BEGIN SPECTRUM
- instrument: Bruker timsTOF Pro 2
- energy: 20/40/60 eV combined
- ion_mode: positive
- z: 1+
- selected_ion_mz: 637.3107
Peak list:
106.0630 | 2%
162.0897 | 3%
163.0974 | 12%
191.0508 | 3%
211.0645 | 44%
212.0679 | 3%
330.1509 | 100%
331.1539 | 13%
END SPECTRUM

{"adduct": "[2M+Na]+", "formula": "C17H25NO2S", "fragments": "330.1509 C17H25NNaO2S+; 211.0645 C8H14NNaO2S+", "groups": "amide; benzene ring", "name": "N-cyclopentyl-2-[(2,5-dimethylphenyl)methanesulfinyl]propanamide", "smiles": "Cc1ccc(C)c(CS(=O)C(C)C(=O)NC2CCCC2)c1"}
